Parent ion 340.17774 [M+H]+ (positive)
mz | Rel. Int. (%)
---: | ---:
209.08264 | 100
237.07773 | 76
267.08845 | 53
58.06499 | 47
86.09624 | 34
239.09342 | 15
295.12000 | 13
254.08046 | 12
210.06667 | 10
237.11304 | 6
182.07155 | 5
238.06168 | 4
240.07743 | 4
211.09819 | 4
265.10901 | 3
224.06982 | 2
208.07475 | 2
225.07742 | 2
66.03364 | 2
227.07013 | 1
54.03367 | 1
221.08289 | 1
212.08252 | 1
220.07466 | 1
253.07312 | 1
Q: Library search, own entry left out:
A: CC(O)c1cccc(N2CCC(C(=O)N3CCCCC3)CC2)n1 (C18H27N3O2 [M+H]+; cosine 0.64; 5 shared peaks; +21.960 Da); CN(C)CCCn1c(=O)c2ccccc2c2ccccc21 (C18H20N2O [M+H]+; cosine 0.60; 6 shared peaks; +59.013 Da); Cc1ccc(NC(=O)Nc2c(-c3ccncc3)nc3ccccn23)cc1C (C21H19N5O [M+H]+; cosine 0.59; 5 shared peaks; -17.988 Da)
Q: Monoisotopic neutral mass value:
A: 339.1695
Q: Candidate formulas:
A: C15H30FNO2S2 (+0.8 ppm), C18H21N5O2 (+2.8 ppm), C10H22F5N5O2 (+3.2 ppm); 17 CHNOPSFCl formulas within 5 ppm
Q: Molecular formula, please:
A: C18H21N5O2
Q: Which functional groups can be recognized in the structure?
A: tertiary amine; benzene ring; pyrazole; pyrimidine
Q: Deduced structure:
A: CN(C)CCCNc1ccn2ncc(-c3ccc4c(c3)OCO4)c2n1
Q: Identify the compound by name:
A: RET-IN-3
Q: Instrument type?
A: Orbitrap ID-X
Q: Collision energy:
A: NCE 60%
